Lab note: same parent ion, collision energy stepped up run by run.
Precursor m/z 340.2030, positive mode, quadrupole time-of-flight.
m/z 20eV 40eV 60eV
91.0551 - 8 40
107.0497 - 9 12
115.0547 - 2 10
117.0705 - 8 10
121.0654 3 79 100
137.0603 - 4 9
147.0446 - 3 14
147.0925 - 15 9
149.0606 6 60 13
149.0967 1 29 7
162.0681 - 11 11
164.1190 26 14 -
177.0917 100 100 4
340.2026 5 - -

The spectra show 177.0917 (C11H13O2+) as the strongest signal at low energy, with 121.0654 (C8H9O+) taking its place at high energy.
ADDUCT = [M+H]+
FORMULA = C20H25N3O2
SMILES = COc1ccc2c(c1)C(NC1CCN(c3ccccn3)C1)CCCO2
